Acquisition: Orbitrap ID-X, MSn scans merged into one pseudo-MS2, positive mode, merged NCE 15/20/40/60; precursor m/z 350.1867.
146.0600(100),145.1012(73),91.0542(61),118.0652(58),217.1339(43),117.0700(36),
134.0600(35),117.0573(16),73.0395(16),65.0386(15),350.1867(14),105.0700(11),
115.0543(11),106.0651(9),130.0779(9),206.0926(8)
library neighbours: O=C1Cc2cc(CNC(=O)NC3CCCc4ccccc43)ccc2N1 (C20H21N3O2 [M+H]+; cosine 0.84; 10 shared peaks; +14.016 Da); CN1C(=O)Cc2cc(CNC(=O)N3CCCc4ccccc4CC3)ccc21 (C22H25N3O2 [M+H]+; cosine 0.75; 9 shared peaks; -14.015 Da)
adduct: [M+H]+
formula: C21H23N3O2
fragments: 217.1339 C13H17N2O+, 146.0600 C9H8NO+, 145.1012 C11H13+, 118.0652 C8H8N+, 91.0542 C7H7+
diagnostic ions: 91.0542 = benzyl/tropylium
groups: lactam, urea, benzene ring
smiles: O=C1Cc2cc(CNC(=O)NC3CCCCc4ccccc43)ccc2N1
